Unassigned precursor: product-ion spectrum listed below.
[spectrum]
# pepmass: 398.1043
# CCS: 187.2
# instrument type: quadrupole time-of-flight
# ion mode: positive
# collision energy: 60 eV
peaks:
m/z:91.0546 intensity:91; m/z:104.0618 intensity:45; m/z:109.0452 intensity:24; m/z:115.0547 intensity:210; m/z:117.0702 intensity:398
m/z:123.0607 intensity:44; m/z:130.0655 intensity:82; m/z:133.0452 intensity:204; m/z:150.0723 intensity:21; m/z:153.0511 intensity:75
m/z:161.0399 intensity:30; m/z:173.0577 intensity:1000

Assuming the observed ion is [M+H]+, M is 398.1043 - 1.0073 = 397.0970 Da.
Formula: C19H18F3NO3S, +2.7 ppm, RDBE 10 (one of 175 candidates at 10 ppm).
Interpretation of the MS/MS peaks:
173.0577 C9H8F3+, loss of C10H11NO3S
133.0452 C9H6F+, loss of C10H13F2NO3S
117.0702 C9H9+, loss of C10H10F3NO3S
115.0547 C9H7+, loss of C10H12F3NO3S
91.0546 C7H7+, loss of C12H12F3NO3S; benzyl/tropylium
The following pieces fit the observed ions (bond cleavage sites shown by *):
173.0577 *Cc1cccc(CC(F)(F)F)c1
This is N-(2,2-dioxo-3,4-dihydro-1H-2lambda6-benzothiopyran-4-yl)-2-[3-(2,2,2-trifluoroethyl)phenyl]acetamide (C19H18F3NO3S): O=C(Cc1cccc(CC(F)(F)F)c1)NC1CS(=O)(=O)Cc2ccccc21
